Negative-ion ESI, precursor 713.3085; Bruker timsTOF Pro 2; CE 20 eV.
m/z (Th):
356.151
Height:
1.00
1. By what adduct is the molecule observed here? [2M-H]-
2. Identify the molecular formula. C20H23NO5
3. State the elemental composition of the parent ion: C40H45N2O10-
4. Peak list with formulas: 356.151 C20H22NO5-
5. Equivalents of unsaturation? 10
